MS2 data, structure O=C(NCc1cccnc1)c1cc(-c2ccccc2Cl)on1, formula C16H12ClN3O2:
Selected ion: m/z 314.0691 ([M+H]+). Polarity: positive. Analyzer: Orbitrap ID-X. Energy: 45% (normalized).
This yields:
m/z: 65.038 | ab: 6; m/z: 92.049 | ab: 100; m/z: 93.057 | ab: 18; m/z: 107.060 | ab: 4; m/z: 125.015 | ab: 3
m/z: 135.055 | ab: 59; m/z: 138.994 | ab: 8; m/z: 314.069 | ab: 3
